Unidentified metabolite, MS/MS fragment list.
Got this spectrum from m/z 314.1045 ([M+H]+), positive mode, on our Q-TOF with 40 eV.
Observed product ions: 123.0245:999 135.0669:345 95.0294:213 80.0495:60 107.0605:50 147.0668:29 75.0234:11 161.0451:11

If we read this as [M+H]+, the neutral should be 314.1045 - 1.0073 = 313.0972 Da.
Mass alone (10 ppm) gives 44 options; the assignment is C15H12FN5O2, error -0.9 ppm, RDBE 12.
Assigned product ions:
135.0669 C6H7N4+, loss of C9H6FNO2
123.0245 C7H4FO+, loss of C8H9N5O
95.0294 C6H4F+, loss of C9H9N5O2
Likely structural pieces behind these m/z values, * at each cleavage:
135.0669 *Nc1ccc2[nH]nnc2c1
123.0245 *C(=O)c1cccc(F)c1
95.0294 *c1cccc(F)c1
Result: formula C15H12FN5O2, SMILES O=C(CNC(=O)c1cccc(F)c1)Nc1ccc2[nH]nnc2c1
